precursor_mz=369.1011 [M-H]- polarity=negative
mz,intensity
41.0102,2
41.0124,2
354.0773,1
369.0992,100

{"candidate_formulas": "C20H19ClN2O3 (-0.1 ppm), C16H17F3N4OS (+2.3 ppm), C18H23FO3S2 (+3.0 ppm), C12H17F3N4O6 (-4.4 ppm); 61 CHNOPSFCl formulas within 5 ppm", "formula": "C20H19ClN2O3", "class": "Benzenoids > Benzene and substituted derivatives > Anilides", "groups": "amide; ketone; methoxy; aniline nitrogen; benzene ring; aryl chloride", "smiles": "COc1ccc(NC(=O)c2ccc(NC3=C(C)C(=O)CC3)c(Cl)c2)cc1", "instrument": "Orbitrap ID-X", "collision_energy": "20% (normalized)"}
